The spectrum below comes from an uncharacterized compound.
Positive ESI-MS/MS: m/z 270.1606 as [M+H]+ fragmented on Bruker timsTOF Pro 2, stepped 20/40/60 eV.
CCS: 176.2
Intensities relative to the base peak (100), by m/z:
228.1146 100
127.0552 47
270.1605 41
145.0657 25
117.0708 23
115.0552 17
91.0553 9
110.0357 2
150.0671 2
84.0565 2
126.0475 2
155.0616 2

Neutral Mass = 269.1528
Precursor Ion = C16H20N3O+
Formula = C16H19N3O
Rdbe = 9
Smiles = CC(C)n1cc(NC(=O)C2CC2c2ccccc2)cn1
